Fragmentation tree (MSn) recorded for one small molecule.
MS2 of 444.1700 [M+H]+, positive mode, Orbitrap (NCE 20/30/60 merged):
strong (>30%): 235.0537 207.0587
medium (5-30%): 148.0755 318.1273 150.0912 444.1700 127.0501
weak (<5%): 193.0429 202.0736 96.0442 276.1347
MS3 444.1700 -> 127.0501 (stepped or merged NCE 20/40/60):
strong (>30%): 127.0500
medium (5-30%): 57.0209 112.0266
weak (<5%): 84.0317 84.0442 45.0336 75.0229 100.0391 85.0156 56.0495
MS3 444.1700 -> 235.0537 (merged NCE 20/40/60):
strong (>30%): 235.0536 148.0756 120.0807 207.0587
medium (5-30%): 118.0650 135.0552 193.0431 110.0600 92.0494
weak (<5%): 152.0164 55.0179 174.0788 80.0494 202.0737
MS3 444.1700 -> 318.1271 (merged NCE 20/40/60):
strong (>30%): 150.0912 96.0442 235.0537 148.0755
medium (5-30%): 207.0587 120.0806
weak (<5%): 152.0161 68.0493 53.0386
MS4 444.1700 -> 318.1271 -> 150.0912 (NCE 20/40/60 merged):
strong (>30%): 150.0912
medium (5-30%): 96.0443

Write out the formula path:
C21H26N5O4S+ -(C16H19N3O2S)-> C5H7N2O2+
C21H26N5O4S+ -(C10H15N3O2)-> C11H11N2O2S+
C21H26N5O4S+ -(C5H6N2O2)-> C16H20N3O2S+ -(C7H8N2OS)-> C9H12NO+
So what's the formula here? C21H25N5O4S. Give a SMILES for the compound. n1c2c(c(=O)n3c1SCC3CC(=O)N1CCC(Oc3ncc(OC)cn3)CC1)CCC2.
